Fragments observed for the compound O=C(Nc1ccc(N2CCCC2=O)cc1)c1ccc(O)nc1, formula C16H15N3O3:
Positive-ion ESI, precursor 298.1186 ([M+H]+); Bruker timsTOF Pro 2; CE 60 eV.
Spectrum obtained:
strong (>30%): 94.0289 122.0239
medium (5-30%): 66.0340 78.0341 92.0497 93.0575 94.0650 106.0649 107.0603 108.0684 121.0762 177.1020
Ion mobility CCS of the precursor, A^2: 165.1
